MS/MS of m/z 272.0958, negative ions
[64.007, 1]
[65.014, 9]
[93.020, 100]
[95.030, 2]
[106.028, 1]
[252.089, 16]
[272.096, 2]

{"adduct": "[M-H]-", "formula": "C13H12FN5O", "fragments": "252.089 C13H10N5O-, 93.020 C3HN4-, 65.014 C3HN2-", "smiles": "CN(Cc1ccccc1F)C(=O)Cn1cnc(C#N)n1", "instrument": "Orbitrap ID-X", "collision_energy": "NCE 15/20/60 merged"}
